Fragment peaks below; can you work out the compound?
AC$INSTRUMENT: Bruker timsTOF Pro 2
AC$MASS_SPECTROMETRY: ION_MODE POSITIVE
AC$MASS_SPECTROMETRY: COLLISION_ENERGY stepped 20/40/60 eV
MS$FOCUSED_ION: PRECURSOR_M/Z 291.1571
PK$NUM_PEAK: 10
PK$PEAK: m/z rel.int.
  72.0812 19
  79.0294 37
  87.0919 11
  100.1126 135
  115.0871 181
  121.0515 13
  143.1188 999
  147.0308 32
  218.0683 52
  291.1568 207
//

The [M+H]+ assignment implies a neutral mass of 291.1571 - 1.0073 = 290.1498 Da.
Formula: C13H18N6O2, +2.4 ppm, RDBE 8 (one of 21 candidates at 10 ppm).
Interpreting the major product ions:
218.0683 C9H8N5O2+, loss of diethylamine (C4H11N)
147.0308 C6H3N4O+, loss of C7H16N2O
143.1188 C7H15N2O+, loss of C6H4N4O
115.0871 C5H11N2O+, loss of C8H8N4O
100.1126 C6H14N+, loss of C7H5N5O2
79.0294 C4H3N2+, loss of C9H16N4O2
We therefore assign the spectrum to CCN(CC)CCNC(=O)c1nc(-c2cnccn2)no1, a compound of formula C13H18N6O2.
